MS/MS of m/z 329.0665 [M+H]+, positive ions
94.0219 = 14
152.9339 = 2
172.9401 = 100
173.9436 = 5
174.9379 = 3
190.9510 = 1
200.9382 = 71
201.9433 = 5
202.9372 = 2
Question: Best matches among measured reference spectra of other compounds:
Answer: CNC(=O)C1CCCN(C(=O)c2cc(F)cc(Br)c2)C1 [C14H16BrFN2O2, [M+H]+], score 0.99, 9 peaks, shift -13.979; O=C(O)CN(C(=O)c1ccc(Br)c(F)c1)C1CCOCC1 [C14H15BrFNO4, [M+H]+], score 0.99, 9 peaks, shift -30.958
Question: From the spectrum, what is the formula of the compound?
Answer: C14H18BrFN2O
Question: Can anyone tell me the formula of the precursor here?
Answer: C14H19BrFN2O+
Question: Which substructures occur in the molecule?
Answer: amide, primary amine, benzene ring, piperidine, aryl fluoride, aryl bromide
Question: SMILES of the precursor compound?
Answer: CC(N)C1CCCN(C(=O)c2ccc(Br)c(F)c2)C1
Question: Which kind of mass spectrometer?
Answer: Bruker timsTOF Pro 2
Question: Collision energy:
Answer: 60 eV
Question: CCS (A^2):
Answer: 169.4
